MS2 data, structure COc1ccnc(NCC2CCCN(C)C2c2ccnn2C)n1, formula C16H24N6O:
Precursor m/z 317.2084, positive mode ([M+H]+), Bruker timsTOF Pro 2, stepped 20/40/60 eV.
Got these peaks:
69.045   7; 82.029   6; 83.060   6; 84.081   4; 94.065   4; 95.060   18; 109.040   44; 110.097   64; 135.092   5; 138.066   100; 149.108   30; 161.107   6; 180.150   63; 192.150   12; 286.167   12; 317.210   80
Ion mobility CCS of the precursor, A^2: 172.5
